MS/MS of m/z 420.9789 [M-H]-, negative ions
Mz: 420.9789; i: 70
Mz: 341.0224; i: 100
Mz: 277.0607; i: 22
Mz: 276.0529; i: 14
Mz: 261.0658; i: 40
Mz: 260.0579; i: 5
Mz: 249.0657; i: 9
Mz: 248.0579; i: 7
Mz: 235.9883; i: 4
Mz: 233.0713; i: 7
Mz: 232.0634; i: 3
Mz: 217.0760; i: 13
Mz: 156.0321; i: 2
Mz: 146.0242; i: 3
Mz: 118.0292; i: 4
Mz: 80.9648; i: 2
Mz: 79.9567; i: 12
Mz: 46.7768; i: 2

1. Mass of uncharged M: 421.9879
2. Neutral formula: C16H10N2O8S2
3. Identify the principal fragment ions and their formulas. 341.0224 C16H9N2O5S-, 261.0658 C16H9N2O2-, 260.0579 C16H8N2O2-, 233.0713 C15H9N2O-, 217.0760 C15H9N2-, 79.9567 O3S-
4. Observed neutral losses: O3S (sulfur trioxide) to 341.0224
5. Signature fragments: 79.9567 = SO3 radical anion
6. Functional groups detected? ketone; sulfonic acid; benzene ring; indole
7. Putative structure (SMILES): O=C1C(c2[nH]c3ccc(S(=O)(=O)O)cc3c2O)=Nc2ccc(S(=O)(=O)O)cc21
8. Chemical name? Indigotindisulfonic acid
9. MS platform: Orbitrap ID-X
10. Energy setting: stepped or merged NCE 20/45/60
